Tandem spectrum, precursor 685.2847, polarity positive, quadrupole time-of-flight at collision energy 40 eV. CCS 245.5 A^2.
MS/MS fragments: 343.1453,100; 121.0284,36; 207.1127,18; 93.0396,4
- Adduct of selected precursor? [2M+H]+
- Neutral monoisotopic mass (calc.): 342.1380
- Which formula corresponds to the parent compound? C19H19FN2O3
- Annotate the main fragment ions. 343.1453 C19H20FN2O3+; 207.1127 C11H15N2O2+; 121.0284 C7H5O2+
- Key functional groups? amide; phenol; benzene ring; piperazine; aryl fluoride
- Give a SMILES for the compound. c1cc(O)cc(C(=O)N2CCN(C(=O)Cc3cccc(F)c3)CC2)c1
